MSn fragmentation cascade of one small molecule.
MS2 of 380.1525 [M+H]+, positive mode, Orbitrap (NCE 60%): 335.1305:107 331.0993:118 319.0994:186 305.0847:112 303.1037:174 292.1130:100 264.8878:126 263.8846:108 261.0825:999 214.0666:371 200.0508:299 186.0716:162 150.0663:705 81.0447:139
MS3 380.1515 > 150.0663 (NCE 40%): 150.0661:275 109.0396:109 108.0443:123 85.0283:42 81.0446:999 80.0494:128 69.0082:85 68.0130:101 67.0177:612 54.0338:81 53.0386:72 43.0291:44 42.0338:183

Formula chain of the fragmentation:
C20H19FN5O2+ -(C13H11FN2O)-> C7H8N3O+
- Formula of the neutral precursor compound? C20H18FN5O2
- Tentative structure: COc1cccc(-c2cc(F)ccc2C2Cc3nc(N)nc(C)c3C(=O)N2)n1
- What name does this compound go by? NVP-HSP990
